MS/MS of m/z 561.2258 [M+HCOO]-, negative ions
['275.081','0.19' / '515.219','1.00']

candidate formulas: C31H28N6O2 (+0.4 ppm), C20H39ClFN4O6P (-0.7 ppm), C19H39F2N6O2PS2 (-1.1 ppm), C28H34F2N2O3S (+3.4 ppm); 163 CHNOPSFCl formulas within 5 ppm
formula: C31H28N6O2
fragments: 515.219 C31H27N6O2-
smiles: Cn1cnc(Cn2ccc3ccc(CNCc4[nH]c5ccccc5c4C4NC(=O)c5ccc(O)cc54)cc32)c1
instrument: Orbitrap ID-X
collision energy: 20% (normalized)
